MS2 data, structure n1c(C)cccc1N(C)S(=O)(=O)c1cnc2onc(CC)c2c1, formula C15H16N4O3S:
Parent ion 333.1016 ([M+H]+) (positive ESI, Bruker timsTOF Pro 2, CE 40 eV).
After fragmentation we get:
92.0498,4[C6H6N+] 93.0576,100[C6H7N+] 94.0653,96[C6H8N+] 121.0766,45[C7H9N2+] 122.0844,85[C7H10N2+]
CCS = 176.9
